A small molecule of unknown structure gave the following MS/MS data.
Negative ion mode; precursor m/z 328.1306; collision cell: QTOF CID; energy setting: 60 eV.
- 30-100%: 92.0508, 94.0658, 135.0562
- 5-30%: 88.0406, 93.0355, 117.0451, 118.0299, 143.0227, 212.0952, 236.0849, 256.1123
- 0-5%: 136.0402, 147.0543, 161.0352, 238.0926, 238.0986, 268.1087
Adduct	[M-H]-
Formula	C17H19N3O4
Smiles	Cc1ccc(C(=O)Nc2ccc(C(=O)NCCC(=O)O)cc2)n1C
